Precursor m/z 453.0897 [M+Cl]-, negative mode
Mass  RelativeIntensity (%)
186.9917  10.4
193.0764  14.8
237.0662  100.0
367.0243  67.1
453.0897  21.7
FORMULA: C20H20ClFN4O3
SMILES: CNC(=O)CNC(=O)c1cccc(NC2CCN(c3ccc(Cl)c(F)c3)C2=O)c1
INSTRUMENT: Orbitrap ID-X
COLLISION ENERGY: merged NCE 20/30/60
